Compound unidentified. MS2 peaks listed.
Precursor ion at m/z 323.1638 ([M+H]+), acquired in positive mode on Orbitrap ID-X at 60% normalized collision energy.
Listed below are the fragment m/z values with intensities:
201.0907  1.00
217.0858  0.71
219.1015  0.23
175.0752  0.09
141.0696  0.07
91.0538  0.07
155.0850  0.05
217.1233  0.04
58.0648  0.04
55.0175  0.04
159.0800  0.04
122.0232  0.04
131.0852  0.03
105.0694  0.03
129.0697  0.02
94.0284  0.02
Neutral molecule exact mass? 322.1569. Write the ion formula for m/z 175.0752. C11H11O2+. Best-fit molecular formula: C21H22O3. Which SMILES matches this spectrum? O=C1CCCC2=C1C(CCc1ccccc1)C1=C(CCCC1=O)O2. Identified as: 9-(2-Phenylethyl)-3,4,5,6,7,9-hexahydro-1H-xanthene-1,8(2H)-dione.
